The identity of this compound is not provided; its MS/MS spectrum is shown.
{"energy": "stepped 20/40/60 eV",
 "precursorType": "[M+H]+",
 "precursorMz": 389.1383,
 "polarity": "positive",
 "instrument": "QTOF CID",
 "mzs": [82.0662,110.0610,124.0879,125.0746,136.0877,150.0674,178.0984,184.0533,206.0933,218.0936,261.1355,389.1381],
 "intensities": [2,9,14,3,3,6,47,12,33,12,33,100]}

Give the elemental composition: C19H21ClN4O3
Substructures: amide, lactam, benzene ring, pyrimidine, aryl chloride
Q: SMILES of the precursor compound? CCc1ncc(NC(=O)C2CC(=O)N(CCOc3ccccc3Cl)C2)cn1
